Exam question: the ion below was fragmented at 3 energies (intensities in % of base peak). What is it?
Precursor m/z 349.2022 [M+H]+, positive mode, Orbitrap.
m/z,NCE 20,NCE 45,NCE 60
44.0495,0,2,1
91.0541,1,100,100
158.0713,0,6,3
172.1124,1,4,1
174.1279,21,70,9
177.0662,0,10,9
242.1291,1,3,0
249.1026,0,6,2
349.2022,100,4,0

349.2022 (C21H25N4O+) rules the low-energy spectrum, and 91.0541 (C7H7+) rules the high-energy one.
{"fragments": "174.1279 C12H16N+, 91.0541 C7H7+", "formula": "C21H24N4O", "smiles": "Cc1ccn2cc(C(=O)NC3CCN(Cc4ccccc4)CC3)nc2c1"}
